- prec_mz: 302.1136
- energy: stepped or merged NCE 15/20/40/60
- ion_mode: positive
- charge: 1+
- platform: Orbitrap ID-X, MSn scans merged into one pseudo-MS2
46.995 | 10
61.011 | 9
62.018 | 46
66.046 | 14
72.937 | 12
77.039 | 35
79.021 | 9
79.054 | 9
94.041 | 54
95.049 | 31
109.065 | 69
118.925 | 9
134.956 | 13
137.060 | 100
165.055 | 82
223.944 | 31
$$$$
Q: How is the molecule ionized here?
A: [M+H]+
Q: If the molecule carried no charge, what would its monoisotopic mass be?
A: 301.1063
Q: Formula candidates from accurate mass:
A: C15H15N3O4 (+0.2 ppm), C13H17F2N3OS (+0.9 ppm), C12H19ClF3NO2 (+2.3 ppm); 18 CHNOPSFCl formulas within 5 ppm
Q: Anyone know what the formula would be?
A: C15H15N3O4
Q: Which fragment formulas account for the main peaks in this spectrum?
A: 165.055 C9H9O3+; 137.060 C8H9O2+; 109.065 C7H9O+; 95.049 C6H7O+; 94.041 C6H6O+; 79.054 C6H7+; 77.039 C6H5+; 66.046 C5H6+
Q: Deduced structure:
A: n1cnc(C)cc1C(=O)NC(C(=O)O)c1ccc(OC)cc1
